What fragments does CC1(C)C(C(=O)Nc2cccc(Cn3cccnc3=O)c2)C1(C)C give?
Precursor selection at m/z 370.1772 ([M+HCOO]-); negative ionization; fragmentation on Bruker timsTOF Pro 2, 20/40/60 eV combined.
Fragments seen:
(324.171 100)[C19H22N3O2-] (95.026 44)[C4H3N2O-] (200.083 38)[C11H10N3O-]
CCS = 195.0
